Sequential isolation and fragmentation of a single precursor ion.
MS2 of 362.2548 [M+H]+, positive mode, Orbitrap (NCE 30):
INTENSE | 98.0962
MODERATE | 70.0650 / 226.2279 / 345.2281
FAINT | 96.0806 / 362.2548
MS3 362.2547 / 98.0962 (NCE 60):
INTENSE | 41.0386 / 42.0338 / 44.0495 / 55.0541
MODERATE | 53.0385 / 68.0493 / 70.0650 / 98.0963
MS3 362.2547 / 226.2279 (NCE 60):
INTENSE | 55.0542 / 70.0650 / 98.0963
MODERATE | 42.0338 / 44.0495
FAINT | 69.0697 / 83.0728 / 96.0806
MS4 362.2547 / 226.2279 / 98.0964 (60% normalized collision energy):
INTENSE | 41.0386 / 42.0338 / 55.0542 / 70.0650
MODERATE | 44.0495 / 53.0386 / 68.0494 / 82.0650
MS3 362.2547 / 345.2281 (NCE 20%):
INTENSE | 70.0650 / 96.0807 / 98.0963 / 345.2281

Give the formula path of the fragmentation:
C19H32N5O2+, minus C13H20N4O2 gives C6H12N+
C19H32N5O2+, minus C6H4N2O2 gives C13H28N3+, minus C7H16N2 gives C6H12N+
C19H32N5O2+, minus H3N gives C19H29N4O2+
1. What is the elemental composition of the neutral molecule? C19H31N5O2
2. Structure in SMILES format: c1(C(=O)NCCC2CCN(C3CCN(C)CC3)CC2)ccc(C(N)=O)[nH]1
